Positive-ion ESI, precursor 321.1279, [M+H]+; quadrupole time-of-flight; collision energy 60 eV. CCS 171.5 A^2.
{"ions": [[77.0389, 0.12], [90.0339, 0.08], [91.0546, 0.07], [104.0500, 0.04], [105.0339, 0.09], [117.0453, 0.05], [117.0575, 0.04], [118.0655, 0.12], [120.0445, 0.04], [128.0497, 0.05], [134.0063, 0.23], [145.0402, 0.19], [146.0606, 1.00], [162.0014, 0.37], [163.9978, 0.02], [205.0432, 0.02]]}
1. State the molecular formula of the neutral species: C16H20N2O3S
2. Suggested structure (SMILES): COC(=O)C(C)Sc1nc2ccccc2c(=O)n1CC(C)C
